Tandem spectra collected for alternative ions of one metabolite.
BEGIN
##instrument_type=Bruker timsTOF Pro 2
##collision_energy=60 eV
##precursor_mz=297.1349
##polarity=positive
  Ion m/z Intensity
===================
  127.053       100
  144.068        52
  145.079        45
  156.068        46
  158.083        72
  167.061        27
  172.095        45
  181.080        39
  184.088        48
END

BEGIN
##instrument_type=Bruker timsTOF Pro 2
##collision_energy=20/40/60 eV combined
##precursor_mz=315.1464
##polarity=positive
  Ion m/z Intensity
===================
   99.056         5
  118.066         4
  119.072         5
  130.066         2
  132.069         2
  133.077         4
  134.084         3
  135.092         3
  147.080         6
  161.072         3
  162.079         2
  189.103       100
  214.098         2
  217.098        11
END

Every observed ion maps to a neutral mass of 314.1382 from 297.1349 as [M+H-H2O]+, 314.1391 from 315.1464 as [M+H]+.
formula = C16H18N4O3
fragments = from the [M+H]+ precursor, 217.098 C12H13N2O2+, 189.103 C11H13N2O+, 133.077 C8H9N2+, 118.066 C8H8N+, 99.056 C4H7N2O+
smiles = C(=O)(Nc1cc(C)on1)C(C)Nc1ccc2c(c1)NC(=O)CC2
